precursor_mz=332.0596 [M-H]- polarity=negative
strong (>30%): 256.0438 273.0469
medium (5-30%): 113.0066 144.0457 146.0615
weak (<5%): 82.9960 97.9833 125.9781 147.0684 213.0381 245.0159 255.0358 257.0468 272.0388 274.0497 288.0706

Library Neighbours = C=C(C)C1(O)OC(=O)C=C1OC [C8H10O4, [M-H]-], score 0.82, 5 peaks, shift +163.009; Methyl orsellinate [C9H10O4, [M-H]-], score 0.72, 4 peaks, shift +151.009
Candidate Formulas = C16H15NO5S (-0.7 ppm), C9H9F6N5O2 (+2.5 ppm), C13H13F2NO7 (+2.6 ppm), C9H20NO8PS (+6.5 ppm), C11H13ClFN5O4 (+8.6 ppm); 79 CHNOPSFCl formulas within 10 ppm
Formula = C16H15NO5S
Precursor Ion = C16H14NO5S-
Fragments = 273.0469 C14H11NO3S-; 256.0438 C14H10NO2S-; 146.0615 C9H8NO-; 144.0457 C9H6NO-; 113.0066 C5H5OS-; 97.9833 C4H2OS-; 82.9960 C4H3S-
Smiles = c1cc(C(NC(=O)c2sccc2OC)C(=O)O)cc2c1OCC2
Instrument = Bruker timsTOF Pro 2
Collision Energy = 20/40/60 eV combined
Ccs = 182.9
